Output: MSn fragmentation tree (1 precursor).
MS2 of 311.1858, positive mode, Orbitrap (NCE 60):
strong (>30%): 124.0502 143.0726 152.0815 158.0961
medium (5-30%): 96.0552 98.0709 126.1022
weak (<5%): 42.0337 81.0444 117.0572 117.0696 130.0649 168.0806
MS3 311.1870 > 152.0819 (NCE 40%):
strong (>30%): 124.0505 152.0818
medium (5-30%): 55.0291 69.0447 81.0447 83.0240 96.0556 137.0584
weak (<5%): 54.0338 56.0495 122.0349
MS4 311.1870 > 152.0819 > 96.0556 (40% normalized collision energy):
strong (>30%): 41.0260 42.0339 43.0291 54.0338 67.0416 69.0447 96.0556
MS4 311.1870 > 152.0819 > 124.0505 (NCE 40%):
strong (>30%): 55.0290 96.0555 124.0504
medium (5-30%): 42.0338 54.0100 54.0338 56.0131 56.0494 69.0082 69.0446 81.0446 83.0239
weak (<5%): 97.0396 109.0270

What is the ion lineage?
C18H23N4O+ -(C11H13N)-> C7H10N3O+ -(C3H4O)-> C4H6N3+
C18H23N4O+ -(C11H13N)-> C7H10N3O+ -(C2H4)-> C5H6N3O+
Adduct	[M+H]+
Formula	C18H22N4O
Name	N-(3-ethyl-1-methyl-1H-pyrazol-5-yl)-2-(1-methyl-1H-indol-3-yl)propanamide
Smiles	CCc1cc(NC(=O)C(C)c2cn(C)c3ccccc23)n(C)n1
